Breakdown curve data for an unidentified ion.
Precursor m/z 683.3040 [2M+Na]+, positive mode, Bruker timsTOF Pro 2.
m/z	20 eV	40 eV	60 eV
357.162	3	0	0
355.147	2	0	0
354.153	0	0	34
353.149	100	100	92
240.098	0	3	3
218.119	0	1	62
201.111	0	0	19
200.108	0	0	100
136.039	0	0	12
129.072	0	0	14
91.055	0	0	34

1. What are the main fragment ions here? 91.055 C7H7+
2. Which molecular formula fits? C18H22N2O4
3. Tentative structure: COCc1cc(C(=O)N2CCCC2(CO)Cc2ccccc2)no1
4. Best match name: {2-benzyl-1-[5-(methoxymethyl)-1,2-oxazole-3-carbonyl]pyrrolidin-2-yl}methanol
